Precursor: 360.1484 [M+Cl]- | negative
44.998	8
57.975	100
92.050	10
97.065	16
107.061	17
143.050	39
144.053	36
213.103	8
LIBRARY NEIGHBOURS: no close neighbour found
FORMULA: C19H23N3O2
PRECURSOR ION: C19H23ClN3O2-
FRAGMENTS: 213.103 C13H13N2O-; 143.050 C10H7O-; 107.061 C6H7N2-; 97.065 C6H9O-; 92.050 C6H6N-
SMILES: Nc1ccccc1NC(=O)CCCCCC(=O)Nc1ccccc1
INSTRUMENT: Orbitrap ID-X
COLLISION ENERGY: 60% (normalized)
